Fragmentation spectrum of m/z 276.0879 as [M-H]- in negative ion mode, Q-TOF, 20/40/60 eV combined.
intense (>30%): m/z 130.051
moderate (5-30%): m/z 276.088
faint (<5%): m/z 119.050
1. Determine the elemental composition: C14H15NO5
2. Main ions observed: 130.051 C5H8NO3-; 119.050 C8H7O-
3. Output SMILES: O1CCN(C(=O)C2COc3ccccc32)CC1C(=O)O
